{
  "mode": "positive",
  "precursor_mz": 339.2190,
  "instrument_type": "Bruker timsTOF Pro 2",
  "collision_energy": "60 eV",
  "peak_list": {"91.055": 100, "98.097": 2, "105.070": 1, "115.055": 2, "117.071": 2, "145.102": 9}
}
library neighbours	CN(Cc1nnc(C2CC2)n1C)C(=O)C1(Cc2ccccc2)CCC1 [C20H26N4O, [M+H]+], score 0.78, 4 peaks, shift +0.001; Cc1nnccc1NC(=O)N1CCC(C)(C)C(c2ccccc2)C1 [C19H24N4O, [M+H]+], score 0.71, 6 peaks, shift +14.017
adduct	[M+H]+
candidate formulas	C10H27FN10S (-2.3 ppm), C16H34O5S (-2.9 ppm), C20H26N4O (+3.1 ppm); 23 CHNOPSFCl formulas within 10 ppm
formula	C20H26N4O
groups	amide, benzene ring, piperidine
smiles	O=C(N1CCCC(Cn2cncn2)C1)C1(c2ccccc2)CCCC1
